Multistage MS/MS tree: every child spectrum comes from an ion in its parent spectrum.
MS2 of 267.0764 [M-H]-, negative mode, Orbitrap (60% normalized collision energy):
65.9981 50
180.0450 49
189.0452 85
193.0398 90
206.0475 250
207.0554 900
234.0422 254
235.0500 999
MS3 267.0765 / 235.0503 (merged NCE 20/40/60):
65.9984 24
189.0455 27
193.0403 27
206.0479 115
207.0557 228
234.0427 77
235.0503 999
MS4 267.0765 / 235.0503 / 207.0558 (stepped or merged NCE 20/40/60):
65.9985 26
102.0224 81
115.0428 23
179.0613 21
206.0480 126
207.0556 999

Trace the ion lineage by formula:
C15H11N2O3-, minus CH4O gives C14H7N2O2-, minus CO gives C13H7N2O-
What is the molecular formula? C15H12N2O3. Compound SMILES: COC(=O)c1[nH]c(=O)c2ccccc2c1-c1ccc[nH]1.
